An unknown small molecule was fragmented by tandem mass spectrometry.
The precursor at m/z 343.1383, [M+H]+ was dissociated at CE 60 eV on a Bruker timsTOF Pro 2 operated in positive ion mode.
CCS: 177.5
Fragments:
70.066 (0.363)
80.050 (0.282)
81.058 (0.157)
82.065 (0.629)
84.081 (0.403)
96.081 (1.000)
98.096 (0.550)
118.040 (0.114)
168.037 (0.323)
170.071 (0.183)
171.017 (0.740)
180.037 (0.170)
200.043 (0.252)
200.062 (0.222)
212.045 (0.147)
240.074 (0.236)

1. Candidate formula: C15H17F3N4O2
2. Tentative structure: COCC(=O)N1CCC(Nc2nc(C(F)(F)F)ccc2C#N)CC1
